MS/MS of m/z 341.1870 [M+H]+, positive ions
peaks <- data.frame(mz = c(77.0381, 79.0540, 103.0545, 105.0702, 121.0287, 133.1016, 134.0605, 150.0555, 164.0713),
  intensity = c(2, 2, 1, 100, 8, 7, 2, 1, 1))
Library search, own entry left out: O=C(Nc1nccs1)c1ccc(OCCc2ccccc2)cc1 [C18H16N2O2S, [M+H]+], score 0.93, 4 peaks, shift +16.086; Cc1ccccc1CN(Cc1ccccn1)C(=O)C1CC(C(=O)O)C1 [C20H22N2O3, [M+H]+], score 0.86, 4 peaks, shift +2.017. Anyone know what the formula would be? C20H24N2O3. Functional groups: amide, benzene ring. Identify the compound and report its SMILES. CNC(=O)c1ccccc1OCC(=O)NC(C)Cc1ccccc1C. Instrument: Bruker timsTOF Pro 2. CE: 40 eV. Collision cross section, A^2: 179.9.
